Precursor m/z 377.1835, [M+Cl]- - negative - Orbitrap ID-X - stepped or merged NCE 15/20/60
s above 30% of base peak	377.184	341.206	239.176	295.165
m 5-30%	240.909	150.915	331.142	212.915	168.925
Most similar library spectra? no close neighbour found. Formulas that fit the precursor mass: C18H31FN2OS (0.0 ppm), C15H32F2N2O2S (-3.4 ppm), C17H30N2O5 (-4.0 ppm), C20H32ClFO (+4.5 ppm), C19H32FO2P (+5.0 ppm); 16 CHNOPSFCl formulas within 5 ppm. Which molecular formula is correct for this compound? C17H30N2O5. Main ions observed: 341.206 C17H29N2O5-, 295.165 C15H23N2O4-, 239.176 C13H23N2O2-. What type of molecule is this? Oxirane carboxylic acids and derivatives. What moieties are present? ester, amide, epoxide. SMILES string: CCOC(=O)C1OC1C(=O)NC(CC(C)C)C(=O)NCCC(C)C. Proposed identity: Aloxistatin.
